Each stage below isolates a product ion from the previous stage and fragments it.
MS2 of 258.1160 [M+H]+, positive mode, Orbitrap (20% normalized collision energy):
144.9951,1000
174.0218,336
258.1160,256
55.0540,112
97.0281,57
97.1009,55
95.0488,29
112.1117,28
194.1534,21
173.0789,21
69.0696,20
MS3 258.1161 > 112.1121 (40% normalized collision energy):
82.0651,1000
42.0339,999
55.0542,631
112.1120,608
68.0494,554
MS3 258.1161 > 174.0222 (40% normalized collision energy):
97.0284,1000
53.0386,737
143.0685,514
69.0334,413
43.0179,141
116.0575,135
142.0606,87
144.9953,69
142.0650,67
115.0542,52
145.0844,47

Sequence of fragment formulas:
C12H20NO3S+ -(C5H6O3S)-> C7H14N+
C12H20NO3S+ -(C6H12)-> C6H8NO3S+
Question: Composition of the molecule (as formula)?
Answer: C12H19NO3S
Question: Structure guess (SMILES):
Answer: CCC1(CC)CN(S(=O)(=O)c2ccc(C)o2)C1
